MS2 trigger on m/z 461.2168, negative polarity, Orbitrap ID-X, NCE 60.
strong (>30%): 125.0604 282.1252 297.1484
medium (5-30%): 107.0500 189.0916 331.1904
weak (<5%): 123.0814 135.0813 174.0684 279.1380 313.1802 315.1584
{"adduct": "[M-H]-", "formula": "C25H34O8", "name": "hydrocortisone hemisuccinate", "smiles": "CC12CCC(=O)C=C1CCC1C2C(O)CC2(C)C1CCC2(O)C(=O)COC(=O)CCC(=O)O"}
